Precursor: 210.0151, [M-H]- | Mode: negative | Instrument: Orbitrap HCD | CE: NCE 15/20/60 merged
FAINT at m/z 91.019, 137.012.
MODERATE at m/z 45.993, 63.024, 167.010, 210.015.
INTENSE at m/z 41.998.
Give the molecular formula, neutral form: C7H5N3O5
Annotated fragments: 167.010 C6H3N2O4-; 45.993 NO2-; 41.998 CNO-
What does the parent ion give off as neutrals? CHNO (isocyanic acid) to 167.010
What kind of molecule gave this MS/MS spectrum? Benzene and substituted derivatives / Nitrobenzenes
Output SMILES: c1([N+](=O)[O-])cc(C(N)=O)cc([N+](=O)[O-])c1
Q: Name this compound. 3,5-Dinitrobenzamide
